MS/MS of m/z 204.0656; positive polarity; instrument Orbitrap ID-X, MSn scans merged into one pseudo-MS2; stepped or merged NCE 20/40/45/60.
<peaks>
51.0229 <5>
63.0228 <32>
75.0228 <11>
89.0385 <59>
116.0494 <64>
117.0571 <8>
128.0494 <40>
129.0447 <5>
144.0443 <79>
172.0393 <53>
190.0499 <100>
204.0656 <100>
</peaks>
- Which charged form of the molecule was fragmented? [M+H]+
- Mass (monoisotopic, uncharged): 203.0582
- Chemical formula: C11H9NO3
- In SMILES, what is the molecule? COc1c(C(=O)O)cnc2ccccc12
